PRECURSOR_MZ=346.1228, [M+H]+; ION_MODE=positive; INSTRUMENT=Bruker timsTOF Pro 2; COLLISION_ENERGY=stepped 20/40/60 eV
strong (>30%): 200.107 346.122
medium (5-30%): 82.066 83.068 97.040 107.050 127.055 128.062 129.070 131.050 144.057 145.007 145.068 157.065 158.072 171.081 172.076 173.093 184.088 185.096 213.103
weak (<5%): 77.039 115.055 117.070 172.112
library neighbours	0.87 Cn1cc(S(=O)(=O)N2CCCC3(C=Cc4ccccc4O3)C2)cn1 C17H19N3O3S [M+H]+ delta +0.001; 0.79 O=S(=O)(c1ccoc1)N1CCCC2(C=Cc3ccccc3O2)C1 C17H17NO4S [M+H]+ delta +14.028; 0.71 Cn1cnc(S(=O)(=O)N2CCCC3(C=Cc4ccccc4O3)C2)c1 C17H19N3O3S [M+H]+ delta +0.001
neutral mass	345.1147
formula	C17H19N3O3S
fragments	200.107 C13H14NO+; 172.076 C11H10NO+; 157.065 C11H9O+; 131.050 C9H7O+; 107.050 C7H7O+
rdbe	10
smiles	Cn1nccc1S(=O)(=O)N1CCCC2(C=Cc3ccccc3O2)C1
